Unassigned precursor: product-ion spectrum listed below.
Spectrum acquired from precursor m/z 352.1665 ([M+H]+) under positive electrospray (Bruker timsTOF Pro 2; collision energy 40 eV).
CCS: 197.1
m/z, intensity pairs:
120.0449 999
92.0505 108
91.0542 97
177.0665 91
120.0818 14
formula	C20H21N3O3
name	N-cyclopropyl-4-[2-(2-phenylacetamido)acetamido]benzamide
smiles	O=C(Cc1ccccc1)NCC(=O)Nc1ccc(C(=O)NC2CC2)cc1
